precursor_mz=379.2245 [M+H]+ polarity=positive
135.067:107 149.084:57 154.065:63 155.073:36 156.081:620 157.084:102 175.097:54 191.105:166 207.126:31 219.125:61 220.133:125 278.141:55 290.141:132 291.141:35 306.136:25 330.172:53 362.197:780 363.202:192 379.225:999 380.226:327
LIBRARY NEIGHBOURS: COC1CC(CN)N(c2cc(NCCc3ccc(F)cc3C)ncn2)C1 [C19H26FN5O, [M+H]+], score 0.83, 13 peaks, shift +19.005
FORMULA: C21H26N6O
FRAGMENTS: 362.197 C21H24N5O+; 290.141 C17H16N5+; 220.133 C11H16N4O+; 156.081 C11H10N+; 135.067 C6H7N4+
SMILES: c1cc(CCNc2cc(N3CC(OC)CC3CN)ncn2)cc2cccnc12
INSTRUMENT: Bruker timsTOF Pro 2
COLLISION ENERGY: 20/40/60 eV combined
CCS: 181.8
